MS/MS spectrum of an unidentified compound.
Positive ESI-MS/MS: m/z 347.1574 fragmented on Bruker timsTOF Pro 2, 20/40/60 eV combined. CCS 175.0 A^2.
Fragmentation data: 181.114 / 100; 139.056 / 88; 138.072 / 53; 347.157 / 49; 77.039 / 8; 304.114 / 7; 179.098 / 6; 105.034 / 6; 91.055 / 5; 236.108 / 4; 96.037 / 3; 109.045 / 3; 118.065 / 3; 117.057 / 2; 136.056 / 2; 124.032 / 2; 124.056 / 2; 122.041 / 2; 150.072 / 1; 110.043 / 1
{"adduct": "[M+H]+", "neutral_mass": "346.1493", "diagnostic_ions": "109.045 = fluorobenzyl, 77.039 = phenyl", "formula": "C19H20F2N2O2", "groups": "amide, methoxy, aniline nitrogen, benzene ring, piperazine, aryl fluoride", "smiles": "COc1ccc(CC(=O)N2CCN(c3ccccc3F)CC2)cc1F"}
